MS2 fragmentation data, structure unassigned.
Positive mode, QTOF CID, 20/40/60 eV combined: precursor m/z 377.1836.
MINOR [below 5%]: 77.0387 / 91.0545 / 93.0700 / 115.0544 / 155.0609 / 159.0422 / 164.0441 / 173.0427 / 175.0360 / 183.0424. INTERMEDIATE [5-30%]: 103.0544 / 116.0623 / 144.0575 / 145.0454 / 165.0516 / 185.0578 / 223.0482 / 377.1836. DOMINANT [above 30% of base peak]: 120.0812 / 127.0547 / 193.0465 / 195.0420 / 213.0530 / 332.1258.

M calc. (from [M+H]+): 377.1836 - 1.0073 = 376.1763 Da
10 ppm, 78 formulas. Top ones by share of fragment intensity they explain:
C16H29N2O6P 0.0 ppm, 84%
C21H23F3N2O +0.2 ppm, 100%
C16H29FN4OS2 -1.0 ppm, 85%
C21H23F3N2O (+0.2 ppm, RDBE 10) gives the best fit to the product ions.
Formulas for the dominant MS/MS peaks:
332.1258 C19H17F3NO+, loss of dimethylamine or ethylamine (C2H7N)
213.0530 C11H8F3O+, loss of C10H16N2
195.0420 C11H6F3+, loss of C10H18N2O
193.0465 C11H7F2O+, loss of C10H17FN2
165.0516 C10H7F2+, loss of C11H17FN2O
127.0547 C10H7+, loss of C11H17F3N2O
120.0812 C8H10N+, loss of C13H14F3NO
Candidate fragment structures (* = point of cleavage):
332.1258 *C(CNC(=O)C1CC1c1ccc(C(F)(F)F)cc1)c1ccccc1
213.0530 *C(=O)C1CC1c1ccc(C(F)(F)F)cc1
Record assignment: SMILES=CN(C)C(CNC(=O)C1CC1c1ccc(C(F)(F)F)cc1)c1ccccc1; formula=C21H23F3N2O
